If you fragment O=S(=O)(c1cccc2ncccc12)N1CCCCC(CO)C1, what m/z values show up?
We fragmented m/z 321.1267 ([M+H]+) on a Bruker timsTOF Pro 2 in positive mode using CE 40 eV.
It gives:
TALL (> 30 %): 129.058 [C9H7N+]; 130.065 [C9H8N+]
MEDIUM (5–30 %): 98.097 [C6H12N+]; 110.097 [C7H12N+]; 128.050 [C9H6N+]; 128.107 [C7H14NO+]; 146.060; 194.028 [C9H8NO2S+]; 321.127 [C16H21N2O3S+]
SHORT (≤ 5 %): 103.054; 145.053
Collision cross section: 174.9
